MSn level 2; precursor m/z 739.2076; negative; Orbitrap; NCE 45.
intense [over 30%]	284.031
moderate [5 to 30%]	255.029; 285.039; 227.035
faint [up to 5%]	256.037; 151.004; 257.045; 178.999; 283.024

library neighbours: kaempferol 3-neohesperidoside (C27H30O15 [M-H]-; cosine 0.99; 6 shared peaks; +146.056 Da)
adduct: [M-H]-
formula: C33H40O19
precursor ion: C33H39O19-
fragments: 285.039 C15H9O6-; 284.031 C15H8O6-; 256.037 C14H8O5-; 255.029 C14H7O5-
class: Flavonoids / Flavonoid glycosides
np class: Shikimates and Phenylpropanoids / Flavonoids
smiles: CC1OC(OCC2OC(Oc3c(-c4ccc(O)cc4)oc4cc(O)cc(O)c4c3=O)C(OC3OC(C)C(O)C(O)C3O)C(O)C2O)C(O)C(O)C1O
name: Clitorin
